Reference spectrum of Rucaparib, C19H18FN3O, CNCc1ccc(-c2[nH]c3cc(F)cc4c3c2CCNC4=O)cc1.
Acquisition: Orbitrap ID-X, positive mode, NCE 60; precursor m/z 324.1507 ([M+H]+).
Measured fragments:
MZ|rel_int|Ion
98.0958|20|
209.0758|22|
221.0635|92|C15H8FN+
235.0792|304|C16H10FN+
236.0868|1000|C16H11FN+
248.0869|44|C17H11FN+
264.0819|92|C17H11FNO+
268.0770|22|
